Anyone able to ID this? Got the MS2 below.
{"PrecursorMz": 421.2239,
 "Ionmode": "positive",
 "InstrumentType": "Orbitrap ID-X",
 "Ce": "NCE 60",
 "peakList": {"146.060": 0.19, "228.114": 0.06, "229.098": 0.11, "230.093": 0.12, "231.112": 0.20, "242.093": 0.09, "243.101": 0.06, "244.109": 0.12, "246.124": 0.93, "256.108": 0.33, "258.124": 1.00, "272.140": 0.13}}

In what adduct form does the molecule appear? [M+H]+. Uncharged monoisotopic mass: 420.2161. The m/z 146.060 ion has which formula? C9H8NO+. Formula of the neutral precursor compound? C24H28N4O3. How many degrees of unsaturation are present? 13. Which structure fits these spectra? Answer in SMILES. COc1cc2nc(C3CC3)nc(N3CCN(c4ccccc4OC)CC3)c2cc1OC.
